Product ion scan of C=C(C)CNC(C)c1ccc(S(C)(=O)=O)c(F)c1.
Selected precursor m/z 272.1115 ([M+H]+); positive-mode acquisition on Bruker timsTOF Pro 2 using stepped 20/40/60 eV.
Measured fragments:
#1 mz=91.055; i=33
#2 mz=95.030; i=5; id=C6H4F+
#3 mz=96.038; i=4; id=C6H5F+
#4 mz=101.040; i=4
#5 mz=109.046; i=27; id=C7H6F+
#6 mz=111.061; i=10
#7 mz=119.050; i=5
#8 mz=121.046; i=4; id=C8H6F+
#9 mz=122.053; i=4; id=C8H7F+
#10 mz=139.056; i=100
#11 mz=201.039; i=68; id=C9H10FO2S+
#12 mz=272.112; i=8; id=C13H19FNO2S+
CCS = 168.3
